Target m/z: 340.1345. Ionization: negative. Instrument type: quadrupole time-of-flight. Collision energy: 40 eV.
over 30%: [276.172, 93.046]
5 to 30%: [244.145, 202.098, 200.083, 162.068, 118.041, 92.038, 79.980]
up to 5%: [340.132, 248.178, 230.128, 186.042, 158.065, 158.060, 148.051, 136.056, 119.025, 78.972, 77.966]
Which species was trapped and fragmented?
[M-H]-
Suggest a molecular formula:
C15H23N3O4S
Enter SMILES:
CCCC1(COC)CCCN1C(=O)c1ccnc(S(N)(=O)=O)c1
